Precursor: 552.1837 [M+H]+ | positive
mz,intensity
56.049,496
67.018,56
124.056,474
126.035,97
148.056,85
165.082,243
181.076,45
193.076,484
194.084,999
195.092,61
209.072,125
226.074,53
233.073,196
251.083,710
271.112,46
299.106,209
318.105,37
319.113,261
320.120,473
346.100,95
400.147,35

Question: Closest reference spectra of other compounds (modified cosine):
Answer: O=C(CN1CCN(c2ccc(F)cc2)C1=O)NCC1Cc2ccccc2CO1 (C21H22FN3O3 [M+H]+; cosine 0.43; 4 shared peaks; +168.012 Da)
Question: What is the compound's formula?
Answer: C31H23F2N5O3
Question: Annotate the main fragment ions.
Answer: 193.076 C13H9N2+; 165.082 C9H10FN2+; 126.035 C6H5FNO+
Question: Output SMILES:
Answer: Cc1c(C(=O)Nc2ccc(Oc3ccnc4[nH]cc(-c5ccccc5)c34)c(F)c2)c(=O)n(-c2ccc(F)cc2)n1C
Question: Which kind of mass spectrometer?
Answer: Orbitrap ID-X
Question: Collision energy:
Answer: NCE 60%
